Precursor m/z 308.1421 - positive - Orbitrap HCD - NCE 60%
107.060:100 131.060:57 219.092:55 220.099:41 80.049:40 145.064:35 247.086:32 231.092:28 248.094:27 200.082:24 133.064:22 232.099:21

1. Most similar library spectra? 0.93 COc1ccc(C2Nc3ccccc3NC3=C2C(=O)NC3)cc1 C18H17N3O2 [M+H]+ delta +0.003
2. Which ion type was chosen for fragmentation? [M+H]+
3. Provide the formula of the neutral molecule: C15H21N3O2S
4. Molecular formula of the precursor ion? C15H22N3O2S+
5. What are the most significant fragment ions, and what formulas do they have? 200.082 C11H10N3O+; 133.064 C9H9O+; 131.060 C8H7N2+; 107.060 C6H7N2+; 80.049 C5H6N+
6. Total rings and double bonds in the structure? 7
7. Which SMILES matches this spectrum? Cc1cnc2n(c1=O)C(CC(=O)N1CCC(C)CC1)CS2
